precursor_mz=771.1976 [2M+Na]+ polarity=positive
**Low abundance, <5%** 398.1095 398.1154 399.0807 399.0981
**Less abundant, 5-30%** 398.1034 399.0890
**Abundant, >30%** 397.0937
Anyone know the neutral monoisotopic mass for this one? 374.1049. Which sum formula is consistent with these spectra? C17H18N4O4S. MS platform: Bruker timsTOF Pro 2. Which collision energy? 20/40/60 eV combined. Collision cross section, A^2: 264.0.
